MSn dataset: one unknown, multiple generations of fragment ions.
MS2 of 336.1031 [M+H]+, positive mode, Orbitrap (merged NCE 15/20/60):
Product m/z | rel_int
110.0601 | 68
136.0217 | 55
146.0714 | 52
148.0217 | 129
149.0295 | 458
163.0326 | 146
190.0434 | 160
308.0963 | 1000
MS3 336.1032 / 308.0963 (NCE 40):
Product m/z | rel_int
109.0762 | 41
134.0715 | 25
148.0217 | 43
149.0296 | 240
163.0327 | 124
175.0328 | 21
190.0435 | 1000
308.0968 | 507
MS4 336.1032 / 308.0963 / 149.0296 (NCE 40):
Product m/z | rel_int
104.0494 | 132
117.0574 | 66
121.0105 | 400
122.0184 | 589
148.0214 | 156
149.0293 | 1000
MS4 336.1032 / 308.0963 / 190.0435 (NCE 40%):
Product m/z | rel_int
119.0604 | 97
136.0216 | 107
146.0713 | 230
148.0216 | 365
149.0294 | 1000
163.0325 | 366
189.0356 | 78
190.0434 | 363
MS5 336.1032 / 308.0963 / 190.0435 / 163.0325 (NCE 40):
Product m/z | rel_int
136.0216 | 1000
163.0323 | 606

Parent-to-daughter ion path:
C16H14N7S+, minus N2 gives C16H14N5S+, minus C7H6N2 gives C9H8N3S+, minus CHN gives C8H7N2S+
Determine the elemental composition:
C16H13N7S
SMILES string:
Cc1cccnc1Nc1nc(-c2cccc(-n3cnnn3)c2)cs1
